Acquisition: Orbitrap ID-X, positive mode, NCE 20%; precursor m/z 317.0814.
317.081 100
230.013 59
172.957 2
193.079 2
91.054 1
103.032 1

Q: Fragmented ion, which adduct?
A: [M+H]+
Q: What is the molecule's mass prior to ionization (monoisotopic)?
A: 316.0745
Q: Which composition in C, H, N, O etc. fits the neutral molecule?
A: C14H18Cl2N2O2
Q: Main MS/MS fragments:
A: 230.013 C10H10Cl2NO+
Q: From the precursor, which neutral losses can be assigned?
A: C4H9NO (morpholine) to 230.013
Q: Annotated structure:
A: O=C(NCCCN1CCOCC1)c1cc(Cl)ccc1Cl
